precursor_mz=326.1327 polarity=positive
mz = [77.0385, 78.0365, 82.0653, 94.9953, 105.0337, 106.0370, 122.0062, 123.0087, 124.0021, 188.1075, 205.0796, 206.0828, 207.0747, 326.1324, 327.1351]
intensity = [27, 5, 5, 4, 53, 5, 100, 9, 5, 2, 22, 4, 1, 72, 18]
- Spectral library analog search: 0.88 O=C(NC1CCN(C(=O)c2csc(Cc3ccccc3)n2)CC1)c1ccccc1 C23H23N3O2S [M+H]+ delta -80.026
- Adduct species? [M+H]+
- Possible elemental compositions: C18H19N3OS (+1.7 ppm), C15H20FN3O2S (-1.9 ppm), C10H17F6N3O2 (+9.0 ppm), C8H14F3N9O2 (+9.7 ppm); 46 CHNOPSFCl formulas within 10 ppm
- Candidate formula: C18H19N3OS
- Which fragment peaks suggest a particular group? 105.0337 = benzoyl, 77.0385 = phenyl
- Write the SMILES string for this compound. N#Cc1csc(CN2CCC(NC(=O)c3ccccc3)CC2)c1
- Instrument: Bruker timsTOF Pro 2
- CE: 20/40/60 eV combined
- Collision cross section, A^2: 181.0
